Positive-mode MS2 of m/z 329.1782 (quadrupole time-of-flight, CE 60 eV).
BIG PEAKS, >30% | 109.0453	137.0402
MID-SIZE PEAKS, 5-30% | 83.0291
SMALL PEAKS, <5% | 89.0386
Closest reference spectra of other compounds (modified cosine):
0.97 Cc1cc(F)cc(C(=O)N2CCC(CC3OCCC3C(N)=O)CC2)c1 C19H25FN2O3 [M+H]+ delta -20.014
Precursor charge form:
[M+H]+
Identify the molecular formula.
C18H21FN4O
Q: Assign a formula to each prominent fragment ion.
137.0402 C8H6FO+; 109.0453 C7H6F+
Which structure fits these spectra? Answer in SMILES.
Cc1cc(C(=O)N2CCCC(c3nncn3C3CC3)C2)ccc1F
Identify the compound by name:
3-(4-cyclopropyl-4H-1,2,4-triazol-3-yl)-1-(4-fluoro-3-methylbenzoyl)piperidine
